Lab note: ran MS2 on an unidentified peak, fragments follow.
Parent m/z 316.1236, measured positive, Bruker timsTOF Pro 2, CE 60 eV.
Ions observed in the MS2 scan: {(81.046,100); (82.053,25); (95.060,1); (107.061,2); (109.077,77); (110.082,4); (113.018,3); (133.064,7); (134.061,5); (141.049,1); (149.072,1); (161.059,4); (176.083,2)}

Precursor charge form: [M+H]+. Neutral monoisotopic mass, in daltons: 315.1154. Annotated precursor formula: C15H18N5OS+. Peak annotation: 161.059 C8H7N3O+, 109.077 C6H9N2+, 81.046 C4H5N2+. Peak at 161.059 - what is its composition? C8H7N3O+. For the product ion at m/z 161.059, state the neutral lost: C7H11N2S. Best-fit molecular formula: C15H17N5OS. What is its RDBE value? 10. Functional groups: methoxy; thioether; benzene ring; imidazole. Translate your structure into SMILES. C(Sc1nnc(-c2ccc(OC)cc2)[nH]1)c1nccn1CC.
